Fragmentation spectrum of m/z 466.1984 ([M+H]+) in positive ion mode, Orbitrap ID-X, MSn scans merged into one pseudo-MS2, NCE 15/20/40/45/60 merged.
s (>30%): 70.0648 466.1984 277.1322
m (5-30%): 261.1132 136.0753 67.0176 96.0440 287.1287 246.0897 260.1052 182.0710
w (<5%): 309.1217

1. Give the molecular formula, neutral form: C26H23N7O2
2. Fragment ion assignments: 261.1132 C16H13N4+; 136.0753 C8H10NO+; 96.0440 C5H6NO+; 70.0648 C4H8N+; 67.0176 C4H3O+
3. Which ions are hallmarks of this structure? 70.0648 = pyrrolinium (proline/pyrrolidine immonium)
4. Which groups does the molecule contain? amide, benzene ring, pyridine, pyrrolidine, imidazole, alkyne
5. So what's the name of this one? Acalabrutinib
6. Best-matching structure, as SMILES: CC#CC(=O)N1CCCC1c1nc(-c2ccc(C(=O)Nc3ccccn3)cc2)c2c(N)nccn12
